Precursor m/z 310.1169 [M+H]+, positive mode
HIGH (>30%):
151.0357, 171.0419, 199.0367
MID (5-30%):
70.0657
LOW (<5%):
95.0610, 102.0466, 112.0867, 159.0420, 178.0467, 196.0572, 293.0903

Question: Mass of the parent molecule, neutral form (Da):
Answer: 309.1089
Question: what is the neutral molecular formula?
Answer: C15H14F3N3O
Question: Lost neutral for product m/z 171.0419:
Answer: C6H9N3O
Question: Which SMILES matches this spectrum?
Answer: NC1(c2noc(C=Cc3cccc(C(F)(F)F)c3)n2)CCC1
Question: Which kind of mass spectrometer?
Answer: Bruker timsTOF Pro 2
Question: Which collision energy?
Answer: 40 eV
Question: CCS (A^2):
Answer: 184.1
